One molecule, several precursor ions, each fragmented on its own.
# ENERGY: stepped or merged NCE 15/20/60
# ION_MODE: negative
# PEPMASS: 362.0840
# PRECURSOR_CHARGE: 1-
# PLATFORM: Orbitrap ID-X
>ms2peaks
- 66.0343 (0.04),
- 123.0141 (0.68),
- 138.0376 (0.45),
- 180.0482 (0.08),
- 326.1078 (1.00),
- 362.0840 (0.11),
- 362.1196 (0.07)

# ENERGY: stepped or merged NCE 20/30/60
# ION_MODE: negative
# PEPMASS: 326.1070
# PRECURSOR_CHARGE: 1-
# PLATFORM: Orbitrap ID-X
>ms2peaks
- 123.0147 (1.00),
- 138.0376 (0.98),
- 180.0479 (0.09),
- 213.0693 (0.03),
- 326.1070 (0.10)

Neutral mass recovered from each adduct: 327.1146 from 362.0840 as [M+Cl]-, 327.1143 from 326.1070 as [M-H]-.
Question: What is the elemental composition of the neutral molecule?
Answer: C16H17N5OS
Question: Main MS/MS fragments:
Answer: from the [M+Cl]- precursor, 326.1078 C16H16N5OS-, 180.0482 C9H10NOS-, 138.0376 C7H8NS-, 123.0141 C6H5NS-
Question: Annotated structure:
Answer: CSc1ccc(NC(=O)CCNc2cnc3cnccn23)cc1
Question: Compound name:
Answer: 3-({IMIDAZO[1,2-A]PYRAZIN-3-YL}AMINO)-N-[4-(METHYLSULFANYL)PHENYL]PROPANAMIDE
